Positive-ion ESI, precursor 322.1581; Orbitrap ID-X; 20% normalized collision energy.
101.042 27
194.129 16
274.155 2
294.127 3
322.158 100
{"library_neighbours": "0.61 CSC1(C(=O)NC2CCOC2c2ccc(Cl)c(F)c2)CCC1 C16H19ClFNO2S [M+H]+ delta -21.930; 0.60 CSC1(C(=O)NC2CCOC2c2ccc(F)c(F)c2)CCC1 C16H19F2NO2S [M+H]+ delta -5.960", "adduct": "[M+H]+", "formula": "C16H23N3O2S", "smiles": "COc1cncc(N2CCN(C(=O)C3(SC)CCC3)CC2)c1"}
